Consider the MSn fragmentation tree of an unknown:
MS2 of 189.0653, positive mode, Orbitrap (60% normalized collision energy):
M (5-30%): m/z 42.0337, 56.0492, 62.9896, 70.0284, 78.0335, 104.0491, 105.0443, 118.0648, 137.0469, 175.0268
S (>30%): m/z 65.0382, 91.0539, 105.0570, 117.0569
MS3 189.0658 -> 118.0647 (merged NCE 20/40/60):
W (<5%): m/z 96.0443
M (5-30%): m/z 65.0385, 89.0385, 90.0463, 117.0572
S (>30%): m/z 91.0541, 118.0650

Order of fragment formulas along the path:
C10H9N2O2+ -(C2HNO2)-> C8H8N+
- Precursor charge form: [M+H-H2O]+
- Give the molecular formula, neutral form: C10H10N2O3
- Which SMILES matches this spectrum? O=C(O)c1cccc(N2CCNC2=O)c1
